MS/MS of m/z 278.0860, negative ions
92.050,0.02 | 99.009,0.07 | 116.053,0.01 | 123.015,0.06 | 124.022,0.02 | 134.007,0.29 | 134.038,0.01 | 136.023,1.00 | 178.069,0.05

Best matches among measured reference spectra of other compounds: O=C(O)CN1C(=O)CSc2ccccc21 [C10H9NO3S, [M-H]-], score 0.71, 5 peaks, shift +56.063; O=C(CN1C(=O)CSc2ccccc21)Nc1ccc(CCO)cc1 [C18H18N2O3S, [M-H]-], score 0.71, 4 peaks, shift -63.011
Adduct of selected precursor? [M-H]-
Suggest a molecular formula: C14H17NO3S
Best-matching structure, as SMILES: CC1CCN(C(=O)CCC(=O)O)c2ccccc2S1
Record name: 4-(2-methyl-2,3,4,5-tetrahydro-1,5-benzothiazepin-5-yl)-4-oxobutanoic acid
MS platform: Bruker timsTOF Pro 2
Which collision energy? 40 eV
CCS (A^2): 167.2
